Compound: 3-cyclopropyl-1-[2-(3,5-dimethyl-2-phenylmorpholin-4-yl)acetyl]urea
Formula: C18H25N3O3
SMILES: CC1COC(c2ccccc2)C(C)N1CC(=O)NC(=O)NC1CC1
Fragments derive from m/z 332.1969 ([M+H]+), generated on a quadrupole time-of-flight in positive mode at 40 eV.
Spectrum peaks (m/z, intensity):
275.1389 ... 9
217.0974 ... 16
204.1384 ... 22
191.1179 ... 12
160.1123 ... 5
160.0759 ... 16
146.0968 ... 100
145.0884 ... 5
144.0810 ... 9
141.0663 ... 10
129.0702 ... 13
117.0703 ... 10
115.0866 ... 6
105.0702 ... 40
91.0546 ... 11
70.0656 ... 13
CCS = 183.7
